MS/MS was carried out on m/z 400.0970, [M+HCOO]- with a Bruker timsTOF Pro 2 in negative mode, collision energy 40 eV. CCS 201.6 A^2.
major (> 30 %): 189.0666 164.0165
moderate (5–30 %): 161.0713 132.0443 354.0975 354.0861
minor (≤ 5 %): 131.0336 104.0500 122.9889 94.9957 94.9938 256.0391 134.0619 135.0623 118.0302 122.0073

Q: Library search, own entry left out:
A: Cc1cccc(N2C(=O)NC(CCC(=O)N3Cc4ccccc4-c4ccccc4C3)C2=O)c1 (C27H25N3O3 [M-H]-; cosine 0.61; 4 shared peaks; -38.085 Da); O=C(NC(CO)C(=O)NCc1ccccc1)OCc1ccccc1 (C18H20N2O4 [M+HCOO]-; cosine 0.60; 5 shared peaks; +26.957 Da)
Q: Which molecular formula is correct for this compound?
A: C18H17N3O3S
Q: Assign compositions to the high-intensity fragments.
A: 189.0666 C10H9N2O2-; 164.0165 C8H6NOS-; 161.0713 C9H9N2O-
Q: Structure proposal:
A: c1(C(=O)NCc2cccc(C(=O)NC)c2)coc(-c2csc(C)n2)c1
